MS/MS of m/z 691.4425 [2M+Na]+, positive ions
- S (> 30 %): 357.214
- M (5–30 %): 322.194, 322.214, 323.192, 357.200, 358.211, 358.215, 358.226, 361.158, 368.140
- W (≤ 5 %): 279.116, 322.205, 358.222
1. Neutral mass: 334.2256
2. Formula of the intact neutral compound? C19H30N2O3
3. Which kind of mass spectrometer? Bruker timsTOF Pro 2
4. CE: stepped 20/40/60 eV
5. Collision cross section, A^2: 265.7
